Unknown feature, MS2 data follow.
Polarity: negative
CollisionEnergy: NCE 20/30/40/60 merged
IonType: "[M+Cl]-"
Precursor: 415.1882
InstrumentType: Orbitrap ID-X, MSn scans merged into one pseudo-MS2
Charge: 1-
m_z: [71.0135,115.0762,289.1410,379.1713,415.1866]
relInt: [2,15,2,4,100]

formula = C21H32O6
smiles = CCCCCC(=O)OC1C=C2C(=O)OCC2(O)C2(C)CCC(O)C(C)(C)C12
